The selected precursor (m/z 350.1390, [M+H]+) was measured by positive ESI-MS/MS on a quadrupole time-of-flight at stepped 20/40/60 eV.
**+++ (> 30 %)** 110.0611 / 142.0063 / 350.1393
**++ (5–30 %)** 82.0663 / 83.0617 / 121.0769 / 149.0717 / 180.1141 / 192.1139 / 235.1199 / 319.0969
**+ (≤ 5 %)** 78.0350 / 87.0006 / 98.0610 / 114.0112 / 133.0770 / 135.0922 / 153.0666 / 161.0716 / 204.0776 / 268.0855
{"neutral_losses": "CH5N (methylamine) to 319.0969", "formula": "C16H20ClN5O2", "smiles": "CN1C(=O)CC(CNC(=O)c2cc(Cl)cn2C)C1c1nccn1C"}
